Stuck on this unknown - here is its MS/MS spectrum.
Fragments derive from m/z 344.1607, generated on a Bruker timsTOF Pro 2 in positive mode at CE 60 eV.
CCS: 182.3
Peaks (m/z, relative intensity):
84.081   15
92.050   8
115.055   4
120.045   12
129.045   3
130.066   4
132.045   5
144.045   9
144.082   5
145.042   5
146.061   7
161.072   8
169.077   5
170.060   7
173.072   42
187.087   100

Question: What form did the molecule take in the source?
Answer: [M+H]+
Question: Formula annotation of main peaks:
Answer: 187.087 C11H11N2O+; 173.072 C10H9N2O+; 170.060 C11H8NO+; 161.072 C9H9N2O+; 144.045 C9H6NO+; 120.045 C7H6NO+; 92.050 C6H6N+; 84.081 C5H10N+
Question: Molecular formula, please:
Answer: C18H21N3O4
Question: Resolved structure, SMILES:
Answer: CC1(C(=O)O)CCN(C(=O)CCCc2nc3ccccc3c(=O)[nH]2)C1
